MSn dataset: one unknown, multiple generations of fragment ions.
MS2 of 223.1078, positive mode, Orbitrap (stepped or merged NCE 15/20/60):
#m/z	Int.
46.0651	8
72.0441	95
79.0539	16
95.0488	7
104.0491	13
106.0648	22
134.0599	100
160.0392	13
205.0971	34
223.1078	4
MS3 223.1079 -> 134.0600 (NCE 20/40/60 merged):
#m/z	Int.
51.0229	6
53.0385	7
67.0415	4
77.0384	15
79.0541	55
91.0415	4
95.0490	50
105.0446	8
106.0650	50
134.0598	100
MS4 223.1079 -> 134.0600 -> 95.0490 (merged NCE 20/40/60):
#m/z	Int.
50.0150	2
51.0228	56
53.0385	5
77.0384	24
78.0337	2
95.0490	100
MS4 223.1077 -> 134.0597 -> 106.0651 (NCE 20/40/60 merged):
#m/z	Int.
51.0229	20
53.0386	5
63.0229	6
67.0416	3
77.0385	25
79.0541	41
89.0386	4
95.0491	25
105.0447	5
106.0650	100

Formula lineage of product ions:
C11H15N2O3+ -(C3H7NO2)-> C8H8NO+ -(C2HN)-> C6H7O+
C11H15N2O3+ -(C3H7NO2)-> C8H8NO+ -(CO)-> C7H8N+
1. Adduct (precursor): [M+H]+
2. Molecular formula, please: C11H14N2O3
3. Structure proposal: Cc1ccc(NC(=O)N(C)C)c(C(=O)O)c1
